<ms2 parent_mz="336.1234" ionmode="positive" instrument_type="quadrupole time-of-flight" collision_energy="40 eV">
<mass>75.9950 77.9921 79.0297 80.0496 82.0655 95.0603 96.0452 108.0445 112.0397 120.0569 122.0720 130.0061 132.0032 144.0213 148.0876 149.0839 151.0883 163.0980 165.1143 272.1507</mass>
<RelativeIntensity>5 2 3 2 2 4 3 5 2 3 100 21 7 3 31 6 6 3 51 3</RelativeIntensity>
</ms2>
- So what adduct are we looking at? [M+H]+
- what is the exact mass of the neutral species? 335.1149
- PRECURSOR_FORMULA: C15H19ClN5O2+
- Key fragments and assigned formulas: 165.1143 C8H13N4+; 148.0876 C8H10N3+; 130.0061 C5H5ClNO+; 122.0720 C6H8N3+; 75.9950 C2H3ClN+
- Fragment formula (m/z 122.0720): C6H8N3+
- If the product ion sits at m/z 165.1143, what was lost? C7H6ClNO2
- Formula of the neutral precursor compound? C15H18ClN5O2
- Identify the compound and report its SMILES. Cc1noc(Cl)c1CCC(=O)N1CCN(c2cnccn2)CC1
- Compound: 3-(5-chloro-3-methyl-1,2-oxazol-4-yl)-1-[4-(pyrazin-2-yl)piperazin-1-yl]propan-1-one
